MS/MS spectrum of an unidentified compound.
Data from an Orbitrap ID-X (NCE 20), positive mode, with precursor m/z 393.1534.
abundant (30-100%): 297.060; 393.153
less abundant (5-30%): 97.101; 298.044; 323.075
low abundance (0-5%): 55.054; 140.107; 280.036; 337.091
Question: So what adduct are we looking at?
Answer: [M+H]+
Question: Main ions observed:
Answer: 323.075 C14H10F3N4O2+, 298.044 C15H6F2N3O2+, 297.060 C12H8F3N4O2+, 97.101 C7H13+, 55.054 C4H7+
Question: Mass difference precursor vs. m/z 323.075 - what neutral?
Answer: C5H10
Question: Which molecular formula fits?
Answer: C19H19F3N4O2
Question: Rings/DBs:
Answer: 11
Question: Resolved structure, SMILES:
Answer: CC1CCCC(C)N1C(=O)c1cc2nc(-c3ccco3)cc(C(F)(F)F)n2n1
